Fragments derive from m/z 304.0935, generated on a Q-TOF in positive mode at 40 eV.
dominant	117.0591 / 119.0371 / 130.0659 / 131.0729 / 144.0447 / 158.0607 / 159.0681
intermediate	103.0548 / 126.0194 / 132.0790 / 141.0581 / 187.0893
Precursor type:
[M+H]+
Which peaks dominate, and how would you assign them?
187.0893 C11H11N2O+; 159.0681 C10H9NO+; 158.0607 C10H8NO+; 144.0447 C9H6NO+; 131.0729 C9H9N+; 130.0659 C9H8N+; 119.0371 C7H5NO+; 117.0591 C8H7N+
What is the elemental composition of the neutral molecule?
C14H13N3O5
Index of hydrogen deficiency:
10
Does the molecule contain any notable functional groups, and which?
amide; methoxy; nitro; benzene ring
Elucidated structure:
COc1cc(C(=O)N2CCCc3ccc([N+](=O)[O-])cc32)on1
